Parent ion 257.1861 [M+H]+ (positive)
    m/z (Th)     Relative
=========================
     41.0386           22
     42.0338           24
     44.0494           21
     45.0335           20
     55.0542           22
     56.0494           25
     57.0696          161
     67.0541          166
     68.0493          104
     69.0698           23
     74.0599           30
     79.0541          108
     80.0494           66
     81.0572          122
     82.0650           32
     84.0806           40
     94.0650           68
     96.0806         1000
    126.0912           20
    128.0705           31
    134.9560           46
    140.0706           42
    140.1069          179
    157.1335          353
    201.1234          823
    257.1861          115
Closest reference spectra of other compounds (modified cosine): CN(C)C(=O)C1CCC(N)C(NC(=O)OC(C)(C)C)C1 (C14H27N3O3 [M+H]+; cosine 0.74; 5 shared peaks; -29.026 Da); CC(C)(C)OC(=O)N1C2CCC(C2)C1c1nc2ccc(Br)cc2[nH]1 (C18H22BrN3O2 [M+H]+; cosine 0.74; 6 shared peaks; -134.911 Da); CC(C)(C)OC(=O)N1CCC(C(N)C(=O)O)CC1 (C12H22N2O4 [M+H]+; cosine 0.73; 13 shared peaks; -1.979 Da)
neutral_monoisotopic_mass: 256.1787
Which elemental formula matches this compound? C13H24N2O3
Assigned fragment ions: 201.1234 C9H17N2O3+, 157.1335 C8H17N2O+, 140.1069 C8H14NO+, 96.0806 C6H10N+, 81.0572 C5H7N+, 79.0541 C6H7+, 67.0541 C5H7+, 57.0696 C4H9+
What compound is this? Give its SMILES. C1CC2(CCN1C(=O)OC(C)(C)C)CNCCO2
MS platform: Orbitrap ID-X, MSn scans merged into one pseudo-MS2
Collision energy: NCE 15/20/40/60 merged
